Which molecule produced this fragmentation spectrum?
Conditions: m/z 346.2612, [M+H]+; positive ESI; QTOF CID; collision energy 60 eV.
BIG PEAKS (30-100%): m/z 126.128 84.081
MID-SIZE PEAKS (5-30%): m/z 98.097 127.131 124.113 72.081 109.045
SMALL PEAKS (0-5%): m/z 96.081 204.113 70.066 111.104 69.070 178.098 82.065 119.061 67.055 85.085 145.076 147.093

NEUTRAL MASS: 345.2529
PRECURSOR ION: C19H32N5O+
FRAGMENTS: 204.113 C11H14N3O+; 126.128 C8H16N+; 124.113 C8H14N+; 98.097 C6H12N+; 96.081 C6H10N+; 84.081 C5H10N+; 72.081 C4H10N+; 70.066 C4H8N+
FORMULA: C19H31N5O
SMILES: CCCN1CCC(N2CCN(c3cccc(C(=O)NC)n3)CC2)CC1
